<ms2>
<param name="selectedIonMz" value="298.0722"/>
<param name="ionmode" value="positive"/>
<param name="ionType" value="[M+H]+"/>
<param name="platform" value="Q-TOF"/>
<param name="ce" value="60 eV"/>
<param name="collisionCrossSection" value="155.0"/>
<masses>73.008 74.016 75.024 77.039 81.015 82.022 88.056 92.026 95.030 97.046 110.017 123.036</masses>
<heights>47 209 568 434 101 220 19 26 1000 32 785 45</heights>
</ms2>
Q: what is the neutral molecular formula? C11H14F3NO3S. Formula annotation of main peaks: 123.036 C3H9NO2S+; 110.017 C6H3FO+; 95.030 C6H4F+; 82.022 C5H3F+. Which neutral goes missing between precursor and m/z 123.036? C8H6F3O. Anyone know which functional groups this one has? methoxy, sulfonamide, benzene ring, aryl fluoride. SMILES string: O(C)c1cc(S(=O)(=O)N(CC)CC(F)F)ccc1F.
